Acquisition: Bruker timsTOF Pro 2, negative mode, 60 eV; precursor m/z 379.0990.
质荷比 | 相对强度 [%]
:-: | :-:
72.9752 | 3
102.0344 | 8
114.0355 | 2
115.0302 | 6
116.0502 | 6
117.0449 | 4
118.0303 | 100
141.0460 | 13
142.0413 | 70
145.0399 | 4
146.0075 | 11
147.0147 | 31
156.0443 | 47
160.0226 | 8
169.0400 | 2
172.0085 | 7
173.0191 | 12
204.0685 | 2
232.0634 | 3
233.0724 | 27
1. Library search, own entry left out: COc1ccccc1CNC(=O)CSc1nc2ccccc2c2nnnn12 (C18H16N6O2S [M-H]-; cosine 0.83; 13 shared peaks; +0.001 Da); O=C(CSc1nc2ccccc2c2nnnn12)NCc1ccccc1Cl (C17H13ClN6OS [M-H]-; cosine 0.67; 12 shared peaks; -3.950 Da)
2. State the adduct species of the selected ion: [M-H]-
3. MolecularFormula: C18H16N6O2S
4. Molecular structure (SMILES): c1(OC)ccc(CNC(=O)CSc2nc3ccccc3c3nnnn23)cc1
5. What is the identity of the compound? N-[(4-methoxyphenyl)methyl]-2-{[1,2,3,4]tetrazolo[1,5-c]quinazolin-5-ylsulfanyl}acetamide
